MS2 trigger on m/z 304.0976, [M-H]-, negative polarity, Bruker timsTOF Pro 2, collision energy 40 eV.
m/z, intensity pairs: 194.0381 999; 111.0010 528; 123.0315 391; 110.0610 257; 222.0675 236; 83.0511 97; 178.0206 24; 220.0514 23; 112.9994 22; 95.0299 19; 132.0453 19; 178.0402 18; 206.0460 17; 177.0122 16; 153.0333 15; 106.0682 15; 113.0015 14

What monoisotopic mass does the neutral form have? 305.1043
Formulas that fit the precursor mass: C14H16ClN5O (+1.8 ppm), C14H15F4NO2 (+3.2 ppm), C12H21ClN3O2P (-3.7 ppm), C17H14F3NO (+7.0 ppm), C8H21Cl2N5O3 (+9.0 ppm); 49 CHNOPSFCl formulas within 10 ppm
Suggest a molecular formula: C14H16ClN5O
Contained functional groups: amide; benzene ring; pyrrolidine; aryl chloride
Compound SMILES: C1CCN(C(=O)CCc2nn[nH]n2)C1c1ccc(Cl)cc1
